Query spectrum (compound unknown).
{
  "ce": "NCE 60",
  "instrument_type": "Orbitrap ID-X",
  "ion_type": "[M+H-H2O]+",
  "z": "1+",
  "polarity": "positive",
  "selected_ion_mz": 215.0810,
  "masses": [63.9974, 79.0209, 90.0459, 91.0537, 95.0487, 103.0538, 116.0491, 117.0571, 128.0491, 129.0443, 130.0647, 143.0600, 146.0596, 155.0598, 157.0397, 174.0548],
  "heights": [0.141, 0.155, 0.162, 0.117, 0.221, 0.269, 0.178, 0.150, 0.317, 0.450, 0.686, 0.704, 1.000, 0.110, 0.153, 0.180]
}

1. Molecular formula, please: C12H12N2O3
2. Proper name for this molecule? 1-(2-methoxy-5-methylphenyl)-1H-pyrazole-3-carboxylic acid
3. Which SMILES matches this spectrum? COc1ccc(C)cc1-n1ccc(C(=O)O)n1
